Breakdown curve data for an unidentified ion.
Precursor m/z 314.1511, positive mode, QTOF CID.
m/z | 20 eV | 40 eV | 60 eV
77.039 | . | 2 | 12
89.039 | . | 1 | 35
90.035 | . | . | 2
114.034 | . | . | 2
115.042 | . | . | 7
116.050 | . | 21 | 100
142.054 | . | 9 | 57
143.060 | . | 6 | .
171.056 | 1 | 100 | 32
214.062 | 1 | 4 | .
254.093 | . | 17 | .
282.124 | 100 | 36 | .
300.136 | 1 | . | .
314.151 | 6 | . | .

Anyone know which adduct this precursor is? [M+H]+. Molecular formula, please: C17H19N3O3. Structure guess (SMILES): c1(C(=O)NCC2CCC2)cc(C(=O)OC)nn1-c1ccccc1.
